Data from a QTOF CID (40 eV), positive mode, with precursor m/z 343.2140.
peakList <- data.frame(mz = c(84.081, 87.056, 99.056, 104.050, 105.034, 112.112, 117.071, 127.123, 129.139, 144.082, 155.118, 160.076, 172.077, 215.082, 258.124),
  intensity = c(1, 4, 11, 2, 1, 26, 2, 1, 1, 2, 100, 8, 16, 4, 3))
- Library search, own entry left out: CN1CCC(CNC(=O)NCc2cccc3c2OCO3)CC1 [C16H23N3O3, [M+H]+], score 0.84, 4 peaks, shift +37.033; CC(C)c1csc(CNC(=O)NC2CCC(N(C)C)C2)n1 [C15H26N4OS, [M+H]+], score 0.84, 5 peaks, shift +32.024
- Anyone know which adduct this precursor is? [M+H]+
- Chemical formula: C19H26N4O2
- For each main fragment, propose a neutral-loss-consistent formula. 172.077 C11H10NO+; 155.118 C8H15N2O+; 112.112 C7H14N+
- Proposed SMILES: O=C(NCCc1coc(-c2ccccc2)n1)NCCN1CCCCC1
- Molecule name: 3-[2-(2-phenyl-1,3-oxazol-4-yl)ethyl]-1-[2-(piperidin-1-yl)ethyl]urea
